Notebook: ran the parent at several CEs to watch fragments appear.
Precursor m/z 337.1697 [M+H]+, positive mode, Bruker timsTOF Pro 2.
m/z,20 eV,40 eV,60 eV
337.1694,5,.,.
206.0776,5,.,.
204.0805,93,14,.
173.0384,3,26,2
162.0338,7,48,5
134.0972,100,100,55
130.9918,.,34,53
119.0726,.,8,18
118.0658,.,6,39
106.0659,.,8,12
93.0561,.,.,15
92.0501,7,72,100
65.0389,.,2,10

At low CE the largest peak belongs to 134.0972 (C9H12N+); by high CE, 92.0501 (C6H6N+) is largest.
{"fragments": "134.0972 C9H12N+, 130.9918 C3H3N2O2S+, 118.0658 C8H8N+, 106.0659 C7H8N+, 92.0501 C6H6N+, 65.0389 C5H5+", "formula": "C16H24N4O2S", "smiles": "CC(C)C(c1cccnc1)N(C)S(=O)(=O)c1cn(C(C)C)cn1"}
